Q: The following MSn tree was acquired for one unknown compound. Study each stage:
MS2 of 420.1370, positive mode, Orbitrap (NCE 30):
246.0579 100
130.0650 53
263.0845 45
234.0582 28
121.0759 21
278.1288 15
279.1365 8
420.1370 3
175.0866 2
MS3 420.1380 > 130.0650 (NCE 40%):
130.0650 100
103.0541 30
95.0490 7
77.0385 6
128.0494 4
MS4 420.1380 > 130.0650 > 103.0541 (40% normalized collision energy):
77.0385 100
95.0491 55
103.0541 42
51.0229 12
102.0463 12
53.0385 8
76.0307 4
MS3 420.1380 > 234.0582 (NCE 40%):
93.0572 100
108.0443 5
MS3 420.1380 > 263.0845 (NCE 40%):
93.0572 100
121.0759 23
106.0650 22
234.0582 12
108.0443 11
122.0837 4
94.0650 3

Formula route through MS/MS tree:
C23H22N3O3S+ -(C14H14N2O3S)-> C9H8N+ -(CHN)-> C8H7+
C23H22N3O3S+ -(C11H10N2O)-> C12H12NO2S+
C23H22N3O3S+ -(C10H7NO)-> C13H15N2O2S+
1. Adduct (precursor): [M+H]+
2. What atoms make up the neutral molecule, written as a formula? C23H21N3O3S
3. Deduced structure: O=C(Cc1c[nH]c2ccccc12)NCC(c1cccnc1)S(=O)(=O)c1ccccc1
